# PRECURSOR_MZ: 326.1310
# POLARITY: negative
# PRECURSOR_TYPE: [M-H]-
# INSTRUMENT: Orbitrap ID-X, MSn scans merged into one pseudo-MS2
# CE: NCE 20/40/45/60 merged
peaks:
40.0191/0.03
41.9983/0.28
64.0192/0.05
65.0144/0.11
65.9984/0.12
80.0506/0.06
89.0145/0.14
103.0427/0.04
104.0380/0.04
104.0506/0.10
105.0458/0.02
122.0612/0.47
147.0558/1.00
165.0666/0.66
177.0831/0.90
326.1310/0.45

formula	C18H18FN3O2
smiles	Cc1cc(C)[nH]c(=O)c1C(=O)NCCc1c[nH]c2ccc(F)cc12
